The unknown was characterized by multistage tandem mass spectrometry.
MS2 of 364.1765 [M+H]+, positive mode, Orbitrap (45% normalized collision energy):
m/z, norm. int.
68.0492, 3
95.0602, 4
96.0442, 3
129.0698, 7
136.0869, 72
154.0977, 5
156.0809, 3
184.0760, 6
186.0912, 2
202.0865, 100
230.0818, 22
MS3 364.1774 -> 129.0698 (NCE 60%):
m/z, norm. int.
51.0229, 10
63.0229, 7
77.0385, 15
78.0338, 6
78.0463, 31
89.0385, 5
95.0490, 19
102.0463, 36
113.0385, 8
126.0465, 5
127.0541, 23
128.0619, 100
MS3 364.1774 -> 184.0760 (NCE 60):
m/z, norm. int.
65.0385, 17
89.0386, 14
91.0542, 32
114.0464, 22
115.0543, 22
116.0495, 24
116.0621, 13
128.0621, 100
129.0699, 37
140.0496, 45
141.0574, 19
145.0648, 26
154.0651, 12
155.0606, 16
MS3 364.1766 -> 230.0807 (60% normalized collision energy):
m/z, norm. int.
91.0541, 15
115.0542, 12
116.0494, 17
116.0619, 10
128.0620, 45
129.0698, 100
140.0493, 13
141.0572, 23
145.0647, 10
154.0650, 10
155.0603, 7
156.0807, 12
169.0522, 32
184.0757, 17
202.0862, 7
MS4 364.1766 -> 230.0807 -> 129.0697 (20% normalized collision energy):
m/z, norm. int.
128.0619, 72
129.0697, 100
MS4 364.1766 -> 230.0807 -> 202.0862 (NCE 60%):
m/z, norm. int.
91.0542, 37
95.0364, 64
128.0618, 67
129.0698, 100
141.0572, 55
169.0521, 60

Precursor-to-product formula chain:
C20H22N5O2+ -(C8H12N4O)-> C12H10NO+
C20H22N5O2+ -(C9H12N)-> C11H10N4O2+ -(CO)-> C10H10N4O+
{"formula": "C20H21N5O2", "name": "N-{3-methyl-5H,6H,7H,8H-[1,2,4]triazolo[4,3-a]pyridin-6-yl}-5-(3-methylphenoxy)pyridine-2-carboxamide", "smiles": "Cc1cccc(Oc2ccc(C(=O)NC3CCc4nnc(C)n4C3)nc2)c1"}
